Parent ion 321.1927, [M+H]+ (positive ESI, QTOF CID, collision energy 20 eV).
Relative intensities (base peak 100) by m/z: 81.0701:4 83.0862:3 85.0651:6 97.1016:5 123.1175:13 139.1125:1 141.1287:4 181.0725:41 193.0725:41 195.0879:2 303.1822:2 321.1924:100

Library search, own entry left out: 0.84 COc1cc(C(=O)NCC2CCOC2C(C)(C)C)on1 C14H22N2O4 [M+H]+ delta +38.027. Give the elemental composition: C16H24N4O3. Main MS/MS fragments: 193.0725 C8H9N4O2+; 181.0725 C7H9N4O2+; 123.1175 C9H15+; 97.1016 C7H13+; 85.0651 C5H9O+. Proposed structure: Cn1c(NCC2CCOC2C(C)(C)C)c(C#N)c(=O)n(C)c1=O.
